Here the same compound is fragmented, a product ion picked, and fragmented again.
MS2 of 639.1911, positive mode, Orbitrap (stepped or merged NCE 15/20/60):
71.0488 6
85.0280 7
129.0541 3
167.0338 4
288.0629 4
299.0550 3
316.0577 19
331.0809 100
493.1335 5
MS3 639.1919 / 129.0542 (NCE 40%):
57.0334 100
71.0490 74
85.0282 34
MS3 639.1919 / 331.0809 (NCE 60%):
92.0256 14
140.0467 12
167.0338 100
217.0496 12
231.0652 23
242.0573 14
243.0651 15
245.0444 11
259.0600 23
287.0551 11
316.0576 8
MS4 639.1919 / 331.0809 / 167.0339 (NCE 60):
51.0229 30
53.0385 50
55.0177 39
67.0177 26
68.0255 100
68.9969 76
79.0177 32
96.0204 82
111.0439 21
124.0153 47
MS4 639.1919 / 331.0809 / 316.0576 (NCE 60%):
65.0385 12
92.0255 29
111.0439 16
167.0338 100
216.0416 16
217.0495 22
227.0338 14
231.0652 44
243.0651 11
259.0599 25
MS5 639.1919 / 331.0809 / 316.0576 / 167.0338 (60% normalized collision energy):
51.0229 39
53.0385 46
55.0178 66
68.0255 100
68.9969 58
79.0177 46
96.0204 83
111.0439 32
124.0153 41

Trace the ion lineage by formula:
C29H35O16+, minus C23H26O13 gives C6H9O3+
C29H35O16+, minus C12H20O9 gives C17H15O7+, minus C9H8O3 gives C8H7O4+
C29H35O16+, minus C12H20O9 gives C17H15O7+, minus CH3 gives C16H12O7+, minus C8H5O3 gives C8H7O4+
Adduct: [M+H]+
Formula: C29H34O16
Class: Phenylpropanoids and polyketides / Flavonoids
Np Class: Shikimates and Phenylpropanoids > Flavonoids
Smiles: COc1cc(O)c2c(=O)c(OC3OC(COC4OC(C)C(O)C(O)C4O)C(O)C(O)C3O)c(-c3ccc(OC)c(O)c3)oc2c1
Name: Ombuoside
Reported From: Gynostemma pentaphyllum
